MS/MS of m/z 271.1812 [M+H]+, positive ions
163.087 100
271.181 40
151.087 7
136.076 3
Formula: C17H22N2O
Precursor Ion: C17H23N2O+
Fragments: 163.087 C9H11N2O+; 151.087 C8H11N2O+; 136.076 C8H10NO+
Smiles: CCc1cncc(C(=O)N2CC3(CCC3)C2C2CC2)c1
Instrument: Bruker timsTOF Pro 2
Collision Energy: 20 eV
Ccs: 172.8
